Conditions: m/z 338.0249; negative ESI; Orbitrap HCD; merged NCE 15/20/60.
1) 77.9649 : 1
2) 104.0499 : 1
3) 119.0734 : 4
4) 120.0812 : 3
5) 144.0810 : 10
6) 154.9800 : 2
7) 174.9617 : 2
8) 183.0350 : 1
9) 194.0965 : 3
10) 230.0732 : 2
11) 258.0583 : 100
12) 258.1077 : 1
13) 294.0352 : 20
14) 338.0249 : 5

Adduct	[M-H]-
Formula	C15H14ClNO4S
Precursor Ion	C15H13ClNO4S-
Rdbe	9
Groups	carboxylic acid, aniline nitrogen, sulfonamide, benzene ring, aryl chloride
Smiles	Cc1ccc(NS(=O)(=O)c2ccc(Cl)c(C(=O)O)c2)cc1C
